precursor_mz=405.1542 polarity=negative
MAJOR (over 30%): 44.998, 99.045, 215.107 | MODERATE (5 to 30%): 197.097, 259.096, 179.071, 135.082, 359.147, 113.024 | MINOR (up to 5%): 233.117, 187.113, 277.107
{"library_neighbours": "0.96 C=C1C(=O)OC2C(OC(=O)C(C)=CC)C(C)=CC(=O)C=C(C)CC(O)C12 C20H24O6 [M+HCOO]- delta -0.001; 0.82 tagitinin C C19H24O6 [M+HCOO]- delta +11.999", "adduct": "[M+HCOO]-", "formula": "C20H24O6", "rdbe": "9", "class": "Lipids and lipid-like molecules > Prenol lipids > Terpene lactones", "smiles": "C=C1C(=O)OC2CC(C)=CC(=O)C=C(C)C(OC(=O)C(C)=CC)C(O)C12", "instrument": "Orbitrap ID-X", "collision_energy": "20% (normalized)"}
